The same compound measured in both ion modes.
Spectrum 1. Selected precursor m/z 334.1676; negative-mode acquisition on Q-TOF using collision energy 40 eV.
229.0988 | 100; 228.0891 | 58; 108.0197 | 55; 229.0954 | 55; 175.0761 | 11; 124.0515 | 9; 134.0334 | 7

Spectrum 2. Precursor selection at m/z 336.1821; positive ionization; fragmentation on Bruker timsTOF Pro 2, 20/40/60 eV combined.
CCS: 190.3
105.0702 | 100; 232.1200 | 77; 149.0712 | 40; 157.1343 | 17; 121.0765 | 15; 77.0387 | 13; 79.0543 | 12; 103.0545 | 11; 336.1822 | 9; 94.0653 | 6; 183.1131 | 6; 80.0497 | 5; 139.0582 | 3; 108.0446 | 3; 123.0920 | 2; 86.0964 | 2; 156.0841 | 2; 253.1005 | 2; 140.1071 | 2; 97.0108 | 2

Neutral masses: 335.1749 from 334.1676 as [M-H]-, 335.1748 from 336.1821 as [M+H]+.
{"formula": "C19H21N5O", "fragments": "from the [M+H]+ precursor, 232.1200 C11H14N5O+; 149.0712 C8H9N2O+; 121.0765 C7H9N2+; 105.0702 C8H9+; 77.0387 C6H5+", "smiles": "CC(c1ccccc1)n1cc(NC(=O)c2cn(C)nc2C2CC2)cn1"}
